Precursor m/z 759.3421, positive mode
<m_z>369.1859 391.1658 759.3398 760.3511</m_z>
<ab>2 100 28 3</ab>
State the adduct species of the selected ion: [2M+Na]+. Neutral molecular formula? C19H21FN6O. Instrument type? Bruker timsTOF Pro 2. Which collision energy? 20 eV. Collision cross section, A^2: 260.4.
